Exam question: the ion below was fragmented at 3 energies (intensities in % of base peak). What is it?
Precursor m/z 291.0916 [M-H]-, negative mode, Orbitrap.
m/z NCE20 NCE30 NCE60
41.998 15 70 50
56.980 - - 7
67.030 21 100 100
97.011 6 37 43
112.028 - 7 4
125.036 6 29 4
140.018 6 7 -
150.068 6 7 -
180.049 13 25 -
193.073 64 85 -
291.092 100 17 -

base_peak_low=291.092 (C13H15N4O2S-); base_peak_high=67.030 (C3H3N2-)
Q: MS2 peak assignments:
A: 193.073 C8H9N4O2-; 180.049 C9H10NOS-; 125.036 C5H5N2O2-; 97.011 C5H5S-; 67.030 C3H3N2-; 41.998 CNO-
Q: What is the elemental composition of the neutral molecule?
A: C13H16N4O2S
Q: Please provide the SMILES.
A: Cc1csc(C(=O)NC(C)(Cn2cccn2)C(N)=O)c1
